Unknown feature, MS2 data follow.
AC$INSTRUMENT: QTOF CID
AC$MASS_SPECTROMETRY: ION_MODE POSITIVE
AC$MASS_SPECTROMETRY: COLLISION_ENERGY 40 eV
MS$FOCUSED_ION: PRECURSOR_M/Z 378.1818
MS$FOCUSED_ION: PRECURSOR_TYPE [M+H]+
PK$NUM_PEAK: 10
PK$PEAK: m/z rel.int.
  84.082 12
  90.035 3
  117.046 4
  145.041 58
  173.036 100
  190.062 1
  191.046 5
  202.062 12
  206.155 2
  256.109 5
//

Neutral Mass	377.1739
Precursor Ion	C22H24N3O3+
Fragments	256.109 C14H14N3O2+, 202.062 C10H8N3O2+, 173.036 C9H5N2O2+, 145.041 C8H5N2O+, 117.046 C7H5N2+, 84.082 C5H10N+
Diagnostic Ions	84.082 = tetrahydropyridinium (piperidine type)
Formula	C22H23N3O3
Rdbe	13
Groups	amide, benzene ring, piperidine
Smiles	Cc1ccc(OC2CCN(C(=O)c3n[nH]c4ccccc4c3=O)CC2)cc1C
